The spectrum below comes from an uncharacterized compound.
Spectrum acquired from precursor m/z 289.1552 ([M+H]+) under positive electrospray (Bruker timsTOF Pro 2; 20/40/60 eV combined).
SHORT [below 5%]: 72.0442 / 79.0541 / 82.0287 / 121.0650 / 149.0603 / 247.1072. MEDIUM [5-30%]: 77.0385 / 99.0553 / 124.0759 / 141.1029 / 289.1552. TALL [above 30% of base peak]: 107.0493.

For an [M+H]+ ion, the uncharged species has mass 289.1552 - 1.0073 = 288.1479 Da.
Note: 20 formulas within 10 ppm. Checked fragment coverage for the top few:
C16H20N2O3 +1.8 ppm, 93%
C11H21ClN6O +4.8 ppm, 94%
C10H21N6O2P +5.4 ppm, 94%
C9H17FN8O2 +7.2 ppm, 94%
Tied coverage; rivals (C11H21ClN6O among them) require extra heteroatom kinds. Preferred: C16H20N2O3, +1.8 ppm, RDBE 8.
Main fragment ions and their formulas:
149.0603 C9H9O2+, loss of C7H12N2O
141.1029 C7H13N2O+, loss of C9H8O2
124.0759 C7H10NO+, loss of C9H11NO2
121.0650 C8H9O+, loss of C8H12N2O2
107.0493 C7H7O+, loss of C9H14N2O2; hydroxybenzyl
99.0553 C4H7N2O+, loss of C12H14O2
82.0287 C4H4NO+, loss of C12H17NO2
77.0385 C6H5+, loss of C10H16N2O3; phenyl
72.0442 C3H6NO+, loss of C13H15NO2
Substructure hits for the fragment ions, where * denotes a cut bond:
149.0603 *C(=O)CCc1ccc(O)cc1
141.1029 *NCc1cc(C(C)C)no1
124.0759 *Cc1cc(C(C)C)no1
121.0650 *CCc1ccc(O)cc1
Formula C16H20N2O3 - structure c1cc(O)ccc1CCC(=O)NCc1cc(C(C)C)no1.
